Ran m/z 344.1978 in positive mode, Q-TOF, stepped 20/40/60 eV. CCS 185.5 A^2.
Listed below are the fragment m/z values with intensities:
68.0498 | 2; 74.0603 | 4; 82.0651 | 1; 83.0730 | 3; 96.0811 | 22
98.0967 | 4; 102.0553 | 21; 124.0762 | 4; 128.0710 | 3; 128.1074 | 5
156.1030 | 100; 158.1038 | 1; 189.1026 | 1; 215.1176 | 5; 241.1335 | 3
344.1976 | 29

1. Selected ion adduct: [M+H]+
2. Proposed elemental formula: C19H25N3O3
3. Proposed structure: COC(=O)CN1CCC(Nc2ccc(C)c(-c3nc(C)co3)c2)CC1
4. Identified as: methyl 2-(4-{[4-methyl-3-(4-methyl-1,3-oxazol-2-yl)phenyl]amino}piperidin-1-yl)acetate
